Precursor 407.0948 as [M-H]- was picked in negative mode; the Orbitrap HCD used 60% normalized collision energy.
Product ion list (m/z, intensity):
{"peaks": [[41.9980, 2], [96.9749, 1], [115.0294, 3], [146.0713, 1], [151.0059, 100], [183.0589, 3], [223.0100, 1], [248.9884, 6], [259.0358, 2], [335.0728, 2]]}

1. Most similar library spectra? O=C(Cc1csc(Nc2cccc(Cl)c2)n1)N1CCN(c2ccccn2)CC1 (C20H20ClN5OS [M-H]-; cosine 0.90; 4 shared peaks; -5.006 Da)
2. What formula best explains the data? C18H21ClN4O3S
3. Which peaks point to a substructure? 41.9980 = cyanate
4. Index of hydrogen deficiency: 10
5. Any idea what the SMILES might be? c1(Nc2nc(CC(=O)N3CCN(C(=O)OCC)CC3)cs2)cccc(Cl)c1
